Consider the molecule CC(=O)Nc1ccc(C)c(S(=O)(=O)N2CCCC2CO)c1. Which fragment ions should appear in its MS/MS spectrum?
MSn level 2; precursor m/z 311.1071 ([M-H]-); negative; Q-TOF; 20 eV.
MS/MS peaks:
mz_array = [122.0612,164.0713,170.0281,185.0393,269.0965,311.1074]
intensity_array = [24,7,22,3,89,100]
Ion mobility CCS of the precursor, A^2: 167.9
